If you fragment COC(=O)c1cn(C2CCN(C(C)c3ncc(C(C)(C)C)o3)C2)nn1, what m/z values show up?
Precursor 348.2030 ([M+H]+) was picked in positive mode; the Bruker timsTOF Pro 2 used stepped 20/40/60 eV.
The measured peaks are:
ABUNDANT (above 30% of base peak) | 110.0970 152.1077 223.1195
LESS ABUNDANT (5-30%) | 82.0651 93.0703 94.0662 95.0733 96.0812 97.0887 98.0963 108.0814 197.1041 348.2036
LOW ABUNDANCE (below 5%) | 70.0653 195.1138 221.1652
Collision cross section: 190.3
